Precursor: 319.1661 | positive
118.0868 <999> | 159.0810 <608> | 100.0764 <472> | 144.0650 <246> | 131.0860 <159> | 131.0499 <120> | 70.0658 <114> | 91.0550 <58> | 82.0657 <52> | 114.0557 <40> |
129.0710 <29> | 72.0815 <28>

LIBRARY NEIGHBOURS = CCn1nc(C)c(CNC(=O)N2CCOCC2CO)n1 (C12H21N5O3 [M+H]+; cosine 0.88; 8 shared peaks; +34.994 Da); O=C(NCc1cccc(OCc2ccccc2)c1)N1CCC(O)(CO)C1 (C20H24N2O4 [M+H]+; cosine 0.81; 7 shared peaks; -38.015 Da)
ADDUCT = [M+H]+
CANDIDATE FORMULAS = C12H25F3N2O2S (-0.2 ppm), C20H21F3 (-2.2 ppm), C17H22N2O4 (+2.7 ppm); 34 CHNOPSFCl formulas within 10 ppm
FORMULA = C17H22N2O4
PRECURSOR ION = C17H23N2O4+
DIAGNOSTIC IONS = 100.0764 = methylene-morpholinium
NAME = (3R)-3-(hydroxymethyl)-N-[2-(2-methyl-1-benzofuran-3-yl)ethyl]morpholine-4-carboxamide
SMILES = Cc1oc2ccccc2c1CCNC(=O)N1CCOCC1CO
INSTRUMENT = Bruker timsTOF Pro 2
COLLISION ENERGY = 40 eV
CCS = 168.0
